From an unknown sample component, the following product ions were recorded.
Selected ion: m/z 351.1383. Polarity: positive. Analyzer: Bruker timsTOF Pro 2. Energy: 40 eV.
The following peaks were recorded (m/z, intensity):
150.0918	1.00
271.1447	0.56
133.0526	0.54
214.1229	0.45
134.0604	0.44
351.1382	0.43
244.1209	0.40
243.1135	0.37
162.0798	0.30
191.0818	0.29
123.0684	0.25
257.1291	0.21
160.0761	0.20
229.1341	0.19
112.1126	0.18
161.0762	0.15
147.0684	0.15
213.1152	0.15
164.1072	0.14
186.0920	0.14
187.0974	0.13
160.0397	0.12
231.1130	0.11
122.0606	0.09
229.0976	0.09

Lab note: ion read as [M+H-H2O]+, so M = 351.1383 + 17.0033 = 368.1416 Da.
Taking C17H24N2O5S from the 95 candidates at 10 ppm (+2.7 ppm error, RDBE 7).
Diagnostic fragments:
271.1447 C16H19N2O2+, loss of CH4O2S
214.1229 C14H16NO+, loss of C3H7NO3S
150.0918 C9H12NO+, loss of C8H11NO3S
134.0604 C8H8NO+, loss of C9H15NO3S
133.0526 C8H7NO+, loss of C9H16NO3S
Confirmed: CS(=O)(=O)N1CCC(C(=O)N(CCC(=O)O)Cc2ccccc2)CC1 (C17H24N2O5S).
